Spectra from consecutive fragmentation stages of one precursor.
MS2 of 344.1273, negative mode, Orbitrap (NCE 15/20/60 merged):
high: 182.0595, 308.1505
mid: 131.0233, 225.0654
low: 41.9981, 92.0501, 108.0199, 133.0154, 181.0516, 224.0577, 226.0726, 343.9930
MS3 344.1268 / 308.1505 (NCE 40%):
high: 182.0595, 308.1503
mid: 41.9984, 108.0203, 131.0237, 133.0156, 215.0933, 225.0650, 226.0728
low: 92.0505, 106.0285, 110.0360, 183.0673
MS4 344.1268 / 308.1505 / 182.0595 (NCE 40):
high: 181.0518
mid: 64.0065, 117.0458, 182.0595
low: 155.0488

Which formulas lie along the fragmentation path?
C17H19ClN5O-, minus ClH gives C17H18N5O-, minus C7H12NO gives C10H6N4-
{"adduct": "[M+Cl]-", "formula": "C17H19N5O", "smiles": "c1ccc(Oc2nc(NC3CCCCC3)c3[nH]cnc3n2)cc1"}
